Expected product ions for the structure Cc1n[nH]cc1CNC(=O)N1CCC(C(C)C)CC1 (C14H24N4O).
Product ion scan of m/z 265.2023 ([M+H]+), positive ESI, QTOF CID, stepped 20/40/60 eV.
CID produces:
83.0609(580)
95.0609(954)
126.1283(262)
128.1437(267)
138.0667(749)
154.1232(999)
183.1496(669)
265.2030(882)
CCS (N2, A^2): 174.9
